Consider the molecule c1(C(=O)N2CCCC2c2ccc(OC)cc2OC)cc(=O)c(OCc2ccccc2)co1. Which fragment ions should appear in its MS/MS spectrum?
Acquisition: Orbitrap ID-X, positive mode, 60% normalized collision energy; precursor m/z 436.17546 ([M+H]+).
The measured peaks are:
{65.03822, 3}
{68.99671, 11}
{70.06475, 2} = C4H8N+
{91.05378, 100} = C7H7+
{139.00214, 21} = C6H3O4+
